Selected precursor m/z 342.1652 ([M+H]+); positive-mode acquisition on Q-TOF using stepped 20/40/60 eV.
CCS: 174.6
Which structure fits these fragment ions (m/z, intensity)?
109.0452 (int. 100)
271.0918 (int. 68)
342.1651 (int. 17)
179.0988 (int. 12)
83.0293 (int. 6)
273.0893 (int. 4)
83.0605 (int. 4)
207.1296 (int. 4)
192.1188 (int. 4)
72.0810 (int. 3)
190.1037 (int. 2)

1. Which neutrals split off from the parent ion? C4H9N (pyrrolidine) to 271.0918
2. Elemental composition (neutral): C16H24FN3O2S
3. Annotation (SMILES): O=S(=O)(NC1CCN(Cc2ccccc2F)CC1)N1CCCC1
4. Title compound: N-{1-[(2-fluorophenyl)methyl]piperidin-4-yl}pyrrolidine-1-sulfonamide
